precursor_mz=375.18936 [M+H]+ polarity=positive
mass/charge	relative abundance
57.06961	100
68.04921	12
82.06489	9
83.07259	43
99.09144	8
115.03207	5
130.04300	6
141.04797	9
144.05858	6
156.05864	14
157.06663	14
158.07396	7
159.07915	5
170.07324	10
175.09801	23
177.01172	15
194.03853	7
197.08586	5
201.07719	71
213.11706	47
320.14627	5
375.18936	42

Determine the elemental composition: C16H30N4O2S2. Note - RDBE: 4. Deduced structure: CCc1nsc(N2CCCN(S(=O)(=O)CCCC(C)(C)C)CC2)n1. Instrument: Orbitrap ID-X. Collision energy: 45% (normalized).
